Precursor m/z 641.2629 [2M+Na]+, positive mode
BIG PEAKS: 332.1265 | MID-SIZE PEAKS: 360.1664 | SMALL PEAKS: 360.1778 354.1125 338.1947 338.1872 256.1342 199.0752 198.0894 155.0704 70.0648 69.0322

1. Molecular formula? C19H19NO3
2. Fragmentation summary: 332.1265 C19H19NNaO3+
3. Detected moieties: carboxylic acid, amide, benzene ring
4. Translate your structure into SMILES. O=C(NC(C(=O)O)c1ccccc1)C1CCc2ccccc2C1
5. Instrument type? Bruker timsTOF Pro 2
6. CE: 20/40/60 eV combined
7. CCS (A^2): 244.0
